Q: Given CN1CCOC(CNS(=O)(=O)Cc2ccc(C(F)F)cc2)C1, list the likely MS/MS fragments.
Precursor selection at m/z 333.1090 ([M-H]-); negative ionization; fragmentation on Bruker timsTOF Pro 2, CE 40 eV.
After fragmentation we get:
s (>30%): 91.981 121.046 249.142 313.103. m (5-30%): 63.962 101.040 155.074 162.047.
Collision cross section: 179.0
